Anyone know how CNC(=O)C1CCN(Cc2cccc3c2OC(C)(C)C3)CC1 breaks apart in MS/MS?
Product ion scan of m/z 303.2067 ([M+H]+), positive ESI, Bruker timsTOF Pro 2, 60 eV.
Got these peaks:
>30%	91.0553 [C7H7+] 119.0500 [C8H7O+]
5-30%	105.0709 [C8H9+] 161.0971 [C11H13O+] 128.0627 [C10H8+] 133.0654 [C9H9O+]
<5%	146.0728 [C10H10O+] 117.0705 [C9H9+] 77.0397 [C6H5+] 133.1019 [C10H13+] 79.0559 [C6H7+] 115.0550 [C9H7+] 143.0859 [C11H11+] 131.0500 [C9H7O+] 103.0552 [C8H7+] 145.0655 [C10H9O+]
